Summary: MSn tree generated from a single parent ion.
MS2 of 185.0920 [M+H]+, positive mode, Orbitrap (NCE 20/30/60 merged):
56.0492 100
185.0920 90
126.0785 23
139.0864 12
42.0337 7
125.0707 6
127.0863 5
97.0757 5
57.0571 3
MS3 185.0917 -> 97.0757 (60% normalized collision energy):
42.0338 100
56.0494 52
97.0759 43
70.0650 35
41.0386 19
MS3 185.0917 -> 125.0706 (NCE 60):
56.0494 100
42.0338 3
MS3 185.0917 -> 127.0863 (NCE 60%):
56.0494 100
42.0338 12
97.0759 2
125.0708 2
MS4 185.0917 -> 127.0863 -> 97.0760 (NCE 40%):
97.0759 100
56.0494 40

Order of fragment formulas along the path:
C8H13N2O3+ -(C3H4O3)-> C5H9N2+
C8H13N2O3+ -(C2H4O2)-> C6H9N2O+
C8H13N2O3+ -(C2H2O2)-> C6H11N2O+ -(CH2O)-> C5H9N2+
{"formula": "C8H12N2O3", "smiles": "Cc1nn(C)c(C)c1OCC(=O)O"}
